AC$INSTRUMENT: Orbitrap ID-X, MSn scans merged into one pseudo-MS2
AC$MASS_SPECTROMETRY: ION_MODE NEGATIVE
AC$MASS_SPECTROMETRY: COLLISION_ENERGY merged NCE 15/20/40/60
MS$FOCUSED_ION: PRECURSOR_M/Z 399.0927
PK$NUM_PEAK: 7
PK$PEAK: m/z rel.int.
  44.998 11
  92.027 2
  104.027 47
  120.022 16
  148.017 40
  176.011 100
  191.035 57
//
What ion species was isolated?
[M+HCOO]-
Which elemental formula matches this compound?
C16H18O9
Based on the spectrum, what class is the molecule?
Coumarins and derivatives / Coumarin glycosides
What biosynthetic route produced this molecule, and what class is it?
Shikimates and Phenylpropanoids > Coumarins > Simple coumarins
Please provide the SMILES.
OC1C(O)C(CO)OC(Oc2cc3ccc(=O)oc3cc2OC)C1O
Compound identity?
Magnolioside
Which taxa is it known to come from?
Artemisia santolinifolia, Artemisia gmelinii, Artemisia chamaemelifolia, among others
